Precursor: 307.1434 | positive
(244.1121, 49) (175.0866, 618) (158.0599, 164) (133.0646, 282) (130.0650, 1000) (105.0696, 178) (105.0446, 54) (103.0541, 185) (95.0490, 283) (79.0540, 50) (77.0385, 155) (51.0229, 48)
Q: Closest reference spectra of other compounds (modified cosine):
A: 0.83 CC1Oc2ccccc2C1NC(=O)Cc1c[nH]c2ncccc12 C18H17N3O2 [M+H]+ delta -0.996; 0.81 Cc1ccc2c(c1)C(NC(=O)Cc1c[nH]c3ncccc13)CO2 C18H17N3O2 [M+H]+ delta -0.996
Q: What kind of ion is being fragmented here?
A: [M+H]+
Q: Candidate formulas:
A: C14H19ClN6 (+0.5 ppm), C19H18N2O2 (-2.3 ppm), C12H15FN8O (+2.7 ppm), C12H18N8S (-4.5 ppm); 16 CHNOPSFCl formulas within 5 ppm
Q: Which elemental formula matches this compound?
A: C19H18N2O2
Q: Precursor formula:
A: C19H19N2O2+
Q: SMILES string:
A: O=C(Cc1c[nH]c2ccccc12)NC1c2ccccc2CC1O
Q: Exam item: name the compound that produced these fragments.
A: N-[(1R,2S)-2-hydroxy-2,3-dihydro-1H-inden-1-yl]-2-(1H-indol-3-yl)acetamide
Q: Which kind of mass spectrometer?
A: Orbitrap ID-X, MSn scans merged into one pseudo-MS2
Q: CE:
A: merged NCE 15/20/40/60
